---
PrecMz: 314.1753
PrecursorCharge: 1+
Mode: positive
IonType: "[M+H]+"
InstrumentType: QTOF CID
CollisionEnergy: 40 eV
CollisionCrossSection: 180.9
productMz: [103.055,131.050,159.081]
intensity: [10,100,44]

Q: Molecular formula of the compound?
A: C19H23NO3
Q: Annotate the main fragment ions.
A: 159.081 C11H11O+; 131.050 C9H7O+; 103.055 C8H7+
Q: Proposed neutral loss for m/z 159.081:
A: C8H13NO2
Q: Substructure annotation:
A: carboxylic acid; amide; benzene ring; pyrrolidine
Q: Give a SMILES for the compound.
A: O=C(O)C1CN(C(=O)c2ccc(C3CCC3)cc2)CC1C1CC1
